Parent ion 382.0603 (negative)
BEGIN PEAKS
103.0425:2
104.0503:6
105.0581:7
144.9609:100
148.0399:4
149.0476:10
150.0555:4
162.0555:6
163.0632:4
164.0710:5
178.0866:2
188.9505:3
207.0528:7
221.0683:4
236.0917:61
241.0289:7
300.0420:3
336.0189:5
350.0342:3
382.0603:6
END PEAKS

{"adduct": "[M-H]-", "candidate_formulas": "C11H14N9O3PS (-0.6 ppm), C18H14N3O5P (+1.2 ppm), C18H19Cl2NO4 (-4.0 ppm); 80 CHNOPSFCl formulas within 5 ppm", "formula": "C18H19Cl2NO4", "fragments": "236.0917 C12H14NO4-, 149.0476 C8H7NO2-, 144.9609 C6H3Cl2-", "rdbe": "9", "groups": "ester; methoxy; benzene ring; aryl chloride", "smiles": "CCOC(=O)C1=C(C)NC(C)=C(C(=O)OC)C1c1cccc(Cl)c1Cl", "name": "felodipine", "instrument": "Orbitrap ID-X, MSn scans merged into one pseudo-MS2", "collision_energy": "NCE 15/20/40/60 merged"}
